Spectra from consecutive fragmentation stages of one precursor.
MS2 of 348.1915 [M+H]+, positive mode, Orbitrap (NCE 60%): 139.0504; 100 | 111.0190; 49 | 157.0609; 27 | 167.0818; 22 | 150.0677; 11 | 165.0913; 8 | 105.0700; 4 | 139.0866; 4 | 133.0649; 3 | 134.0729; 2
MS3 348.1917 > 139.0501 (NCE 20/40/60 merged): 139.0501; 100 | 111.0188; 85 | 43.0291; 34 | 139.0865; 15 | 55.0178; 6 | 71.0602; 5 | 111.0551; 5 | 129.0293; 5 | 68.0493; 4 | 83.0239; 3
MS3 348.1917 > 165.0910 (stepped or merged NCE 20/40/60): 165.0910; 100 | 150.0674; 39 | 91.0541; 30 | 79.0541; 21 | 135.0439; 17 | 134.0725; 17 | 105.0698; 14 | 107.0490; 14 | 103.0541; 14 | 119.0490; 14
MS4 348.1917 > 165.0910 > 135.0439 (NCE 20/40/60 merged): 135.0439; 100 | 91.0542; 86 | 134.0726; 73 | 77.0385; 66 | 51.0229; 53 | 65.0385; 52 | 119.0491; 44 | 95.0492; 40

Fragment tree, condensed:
C18H26N3O4+ -(C12H19NO2)-> C6H7N2O2+
C18H26N3O4+ -(C8H13N3O2)-> C10H13O2+ -(C2H6)-> C8H7O2+
Elemental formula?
C18H25N3O4
Which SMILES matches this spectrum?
CCOc1nn(CC)cc1C(=O)NCCc1ccc(OC)c(OC)c1
